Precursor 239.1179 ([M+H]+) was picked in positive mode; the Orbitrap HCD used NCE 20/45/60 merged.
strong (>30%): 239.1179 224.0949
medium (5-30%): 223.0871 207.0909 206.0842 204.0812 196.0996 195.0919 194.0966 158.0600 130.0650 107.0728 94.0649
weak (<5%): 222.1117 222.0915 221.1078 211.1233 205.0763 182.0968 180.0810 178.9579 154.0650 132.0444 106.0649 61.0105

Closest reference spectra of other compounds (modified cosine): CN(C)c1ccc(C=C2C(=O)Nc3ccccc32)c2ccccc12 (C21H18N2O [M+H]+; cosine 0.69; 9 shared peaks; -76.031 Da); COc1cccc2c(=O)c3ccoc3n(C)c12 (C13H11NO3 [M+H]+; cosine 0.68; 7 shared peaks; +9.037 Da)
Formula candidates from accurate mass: C15H14N2O (0.0 ppm), C7H16ClFN6 (-1.2 ppm), C7H18N4O3S (+2.8 ppm), C12H15FN2O2 (-4.8 ppm)
MolecularFormula: C15H14N2O
